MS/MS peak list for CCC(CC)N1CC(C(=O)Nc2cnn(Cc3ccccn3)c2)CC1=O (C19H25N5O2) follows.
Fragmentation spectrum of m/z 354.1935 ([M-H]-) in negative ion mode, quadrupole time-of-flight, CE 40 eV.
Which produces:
81.0337 9 C5H5O-,
108.0209 100 C4H2N3O-,
135.0434 6 C8H7O2-,
140.1077 5 C8H14NO-,
168.1023 4 C9H14NO2-,
255.0887 16 C13H11N4O2-,
262.1423 9 C13H18N4O2-,
354.1928 5 C19H24N5O2-
CCS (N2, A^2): 197.2
